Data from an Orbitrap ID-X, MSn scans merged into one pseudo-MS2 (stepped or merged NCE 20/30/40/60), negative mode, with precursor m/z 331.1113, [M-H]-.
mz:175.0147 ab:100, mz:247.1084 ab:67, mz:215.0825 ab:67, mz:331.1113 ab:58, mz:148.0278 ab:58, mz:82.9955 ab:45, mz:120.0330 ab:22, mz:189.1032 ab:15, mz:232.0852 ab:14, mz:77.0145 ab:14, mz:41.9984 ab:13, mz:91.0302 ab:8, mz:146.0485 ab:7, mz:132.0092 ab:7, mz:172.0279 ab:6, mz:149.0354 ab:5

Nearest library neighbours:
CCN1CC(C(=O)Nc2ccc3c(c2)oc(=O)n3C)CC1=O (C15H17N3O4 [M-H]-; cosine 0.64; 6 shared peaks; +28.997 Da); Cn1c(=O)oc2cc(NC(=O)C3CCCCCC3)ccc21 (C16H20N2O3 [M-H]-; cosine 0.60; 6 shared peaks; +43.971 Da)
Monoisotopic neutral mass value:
332.1195
Which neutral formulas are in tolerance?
C15H22FO5P (-0.9 ppm), C17H20N2O3S (-2.7 ppm), C9H19ClF2N6O3 (+3.2 ppm), C17H17FN2O4 (+4.0 ppm), C13H23ClF2O5 (-4.9 ppm); 38 CHNOPSFCl formulas within 5 ppm
Predicted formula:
C17H20N2O3S
Write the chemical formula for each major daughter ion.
247.1084 C13H15N2O3-; 232.0852 C12H12N2O3-; 215.0825 C12H11N2O2-; 189.1032 C11H13N2O-; 172.0279 C9H4N2O2-; 146.0485 C8H6N2O-; 82.9955 C4H3S-; 41.9984 CNO-
Double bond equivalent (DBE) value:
9
2D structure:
CCCCC(=O)Nc1ccc(NC(=O)c2cccs2)cc1OC
